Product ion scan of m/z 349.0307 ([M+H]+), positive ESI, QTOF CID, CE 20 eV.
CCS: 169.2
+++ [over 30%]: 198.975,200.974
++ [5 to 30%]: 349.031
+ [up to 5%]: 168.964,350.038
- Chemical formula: C14H13BrN4O2
- Which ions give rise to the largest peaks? 198.975 C8H8BrO+, 168.964 C7H6Br+
- Top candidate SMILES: COc1ccc(Br)cc1Cn1cnc2c(cnn2C)c1=O
